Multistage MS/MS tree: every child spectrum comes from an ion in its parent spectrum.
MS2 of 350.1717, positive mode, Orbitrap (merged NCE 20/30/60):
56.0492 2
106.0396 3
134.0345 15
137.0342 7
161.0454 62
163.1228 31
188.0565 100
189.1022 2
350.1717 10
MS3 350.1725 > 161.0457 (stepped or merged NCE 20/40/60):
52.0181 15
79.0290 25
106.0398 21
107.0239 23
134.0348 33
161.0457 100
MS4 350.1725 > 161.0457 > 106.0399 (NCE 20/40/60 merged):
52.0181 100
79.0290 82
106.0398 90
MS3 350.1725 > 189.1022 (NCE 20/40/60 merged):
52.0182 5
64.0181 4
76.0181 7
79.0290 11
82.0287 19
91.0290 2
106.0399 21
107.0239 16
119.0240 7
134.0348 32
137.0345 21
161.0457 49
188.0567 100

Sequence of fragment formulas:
C18H20N7O+ -(C7H7N5)-> C11H13N2O+
{"adduct": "[M+H]+", "formula": "C18H19N7O", "smiles": "O=C(Nc1ccc(-n2nccn2)nc1)N1CCC(c2cccnc2)CC1"}
